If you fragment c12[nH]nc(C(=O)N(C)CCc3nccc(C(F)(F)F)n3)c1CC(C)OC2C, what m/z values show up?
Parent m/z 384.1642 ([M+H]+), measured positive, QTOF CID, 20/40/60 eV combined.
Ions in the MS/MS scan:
+++, >30%: 135.056 [C7H7N2O+],175.049 [C7H6F3N2+],179.082 [C9H11N2O2+],210.125 [C10H16N3O2+]. ++, 5-30%: 105.045 [C6H5N2+],155.042 [C7H5F2N2+],163.048 [C6H6F3N2+],384.165 [C17H21F3N5O2+]. +, <5%: 192.114,206.091 [C8H11F3N3+].
CCS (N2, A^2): 268.4
